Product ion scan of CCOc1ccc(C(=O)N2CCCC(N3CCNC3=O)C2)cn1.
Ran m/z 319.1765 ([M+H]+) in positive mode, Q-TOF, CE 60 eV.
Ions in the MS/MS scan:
| m/z | rel. int. |
|---|---|
| 66.0340 | 7 |
| 84.0813 | 4 |
| 94.0298 | 58 |
| 122.0248 | 100 |
